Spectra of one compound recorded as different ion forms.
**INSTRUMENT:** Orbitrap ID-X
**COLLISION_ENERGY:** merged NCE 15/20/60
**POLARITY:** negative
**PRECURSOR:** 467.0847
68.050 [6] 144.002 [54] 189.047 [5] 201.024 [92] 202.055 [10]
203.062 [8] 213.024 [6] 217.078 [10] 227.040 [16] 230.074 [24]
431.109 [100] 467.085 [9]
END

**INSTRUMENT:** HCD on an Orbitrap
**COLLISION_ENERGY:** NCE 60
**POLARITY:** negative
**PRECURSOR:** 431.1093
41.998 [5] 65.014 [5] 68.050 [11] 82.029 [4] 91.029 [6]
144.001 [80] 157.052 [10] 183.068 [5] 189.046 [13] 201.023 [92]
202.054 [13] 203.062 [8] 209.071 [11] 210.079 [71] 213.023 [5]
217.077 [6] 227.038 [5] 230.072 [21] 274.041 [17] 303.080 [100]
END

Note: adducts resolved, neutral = 432.1153 from 467.0847 as [M+Cl]-; 432.1166 from 431.1093 as [M-H]-.
MolecularFormula: C21H19ClF2N4O2
What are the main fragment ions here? from the [M-H]- precursor, 91.029 C5H3N2-; 82.029 C4H4NO-; 68.050 C4H6N-; 65.014 C3HN2-; 41.998 CNO-
Compound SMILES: O=C(CN1CCC2(CC1)N=C(c1cccc(F)c1)C(=O)N2)Nc1ccc(F)c(Cl)c1
